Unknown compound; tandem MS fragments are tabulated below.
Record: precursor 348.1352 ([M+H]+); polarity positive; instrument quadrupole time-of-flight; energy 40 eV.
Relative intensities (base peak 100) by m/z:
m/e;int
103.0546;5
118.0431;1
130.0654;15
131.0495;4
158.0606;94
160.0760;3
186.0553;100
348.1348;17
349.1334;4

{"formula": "C20H17N3O3", "smiles": "Cc1nc(-c2ccco2)ccc1C(=O)Nc1ccc2c(c1)CCC(=O)N2"}
